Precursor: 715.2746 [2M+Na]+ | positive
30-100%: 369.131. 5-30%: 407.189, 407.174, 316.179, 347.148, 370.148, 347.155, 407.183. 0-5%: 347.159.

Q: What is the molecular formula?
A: C20H18N4O2
Q: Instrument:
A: Bruker timsTOF Pro 2
Q: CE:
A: 20 eV
Q: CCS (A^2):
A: 257.9
